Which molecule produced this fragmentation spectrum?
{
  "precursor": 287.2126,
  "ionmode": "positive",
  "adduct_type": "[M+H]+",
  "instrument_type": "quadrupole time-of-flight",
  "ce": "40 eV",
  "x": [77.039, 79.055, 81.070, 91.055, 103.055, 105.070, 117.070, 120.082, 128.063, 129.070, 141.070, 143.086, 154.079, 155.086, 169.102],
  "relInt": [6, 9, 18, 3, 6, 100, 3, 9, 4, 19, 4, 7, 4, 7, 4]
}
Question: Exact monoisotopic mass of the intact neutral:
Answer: 286.2045
Question: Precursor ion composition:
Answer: C18H27N2O+
Question: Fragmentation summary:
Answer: 129.070 C10H9+; 120.082 C8H10N+; 105.070 C8H9+; 81.070 C6H9+; 79.055 C6H7+
Question: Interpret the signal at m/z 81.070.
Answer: C6H9+
Question: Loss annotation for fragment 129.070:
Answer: C8H18N2O
Question: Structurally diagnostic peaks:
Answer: 91.055 = benzyl/tropylium, 77.039 = phenyl
Question: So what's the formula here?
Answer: C18H26N2O
Question: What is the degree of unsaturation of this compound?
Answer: 7
Question: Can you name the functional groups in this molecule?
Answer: amide; tertiary amine; benzene ring
Question: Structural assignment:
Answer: CCN(C)Cc1cccc(CNC(=O)CC2C=CCC2)c1
Question: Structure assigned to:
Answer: 2-(cyclopent-2-en-1-yl)-N-[(3-{[ethyl(methyl)amino]methyl}phenyl)methyl]acetamide
